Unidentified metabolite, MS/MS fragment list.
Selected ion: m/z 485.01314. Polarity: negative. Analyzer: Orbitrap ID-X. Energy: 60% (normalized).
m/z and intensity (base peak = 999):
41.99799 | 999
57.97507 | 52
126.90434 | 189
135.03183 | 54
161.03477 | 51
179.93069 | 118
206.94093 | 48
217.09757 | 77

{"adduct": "[M-H]-", "formula": "C17H19IN4O3S", "smiles": "CCCCOC(=O)c1ccc(NC(=S)NC(=O)c2c(I)cnn2C)cc1"}
